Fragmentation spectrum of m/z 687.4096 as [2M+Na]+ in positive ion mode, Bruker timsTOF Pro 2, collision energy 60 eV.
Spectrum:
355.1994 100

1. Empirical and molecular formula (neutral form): C19H28N2O3
